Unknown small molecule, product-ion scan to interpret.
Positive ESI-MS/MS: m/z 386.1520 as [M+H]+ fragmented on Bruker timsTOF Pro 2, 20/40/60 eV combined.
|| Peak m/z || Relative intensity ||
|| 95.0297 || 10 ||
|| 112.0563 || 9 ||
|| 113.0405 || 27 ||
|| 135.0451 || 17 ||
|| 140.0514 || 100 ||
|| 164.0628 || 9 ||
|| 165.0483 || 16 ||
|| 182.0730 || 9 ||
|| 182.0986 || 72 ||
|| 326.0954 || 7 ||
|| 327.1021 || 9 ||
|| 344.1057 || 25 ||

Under [M+H]+, neutral M equals 386.1520 - 1.0073 = 385.1447 Da.
formula_candidates=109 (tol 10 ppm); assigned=C20H20FN3O4; error=+2.4 ppm; rdbe=12
Candidate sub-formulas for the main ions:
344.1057 C17H15FN3O4+, loss of propene (C3H6)
182.0986 C10H13FNO+, loss of C10H8N2O3
140.0514 C7H7FNO+, loss of C13H14N2O3
113.0405 C6H6FO+, loss of C14H15N3O3
95.0297 C6H4F+, loss of C14H17N3O4
Fragment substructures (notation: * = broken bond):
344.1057 *Oc1ccc(F)cc1NCc1noc(C2COc3ccccc3O2)n1
182.0986 *CNc1cc(F)ccc1OC(C)C
140.0514 *CNc1cc(F)ccc1O*
113.0405 *Oc1ccc(F)cc1*
Candidate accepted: CC(C)Oc1ccc(F)cc1NCc1noc(C2COc3ccccc3O2)n1, C20H20FN3O4.
